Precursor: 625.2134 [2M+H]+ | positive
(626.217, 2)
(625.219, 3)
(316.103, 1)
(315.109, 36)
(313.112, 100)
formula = C15H18ClFN2O2
fragments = 313.112 C15H19ClFN2O2+
instrument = Bruker timsTOF Pro 2
collision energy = 20 eV
ccs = 235.1
